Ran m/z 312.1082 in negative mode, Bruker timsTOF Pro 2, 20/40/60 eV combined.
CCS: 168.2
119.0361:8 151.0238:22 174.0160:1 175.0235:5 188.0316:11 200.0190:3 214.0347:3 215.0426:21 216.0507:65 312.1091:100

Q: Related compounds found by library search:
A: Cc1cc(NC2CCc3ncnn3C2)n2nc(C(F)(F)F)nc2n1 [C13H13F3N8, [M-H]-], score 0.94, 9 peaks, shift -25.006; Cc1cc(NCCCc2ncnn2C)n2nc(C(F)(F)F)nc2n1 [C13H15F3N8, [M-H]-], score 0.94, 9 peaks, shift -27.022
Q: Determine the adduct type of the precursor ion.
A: [M-H]-
Q: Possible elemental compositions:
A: C15H18ClF2N3 (-0.8 ppm), C13H14F3N5O (+1.4 ppm), C14H19NO7 (-2.2 ppm), C13H17F2N5S (-5.7 ppm), C9H21Cl2N7O (-9.5 ppm); 38 CHNOPSFCl formulas within 10 ppm
Q: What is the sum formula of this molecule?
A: C13H14F3N5O
Q: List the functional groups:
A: alcohol, pyrimidine, trifluoromethyl
Q: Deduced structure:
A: Cc1cc(NC2C=CC(CO)C2)n2nc(C(F)(F)F)nc2n1
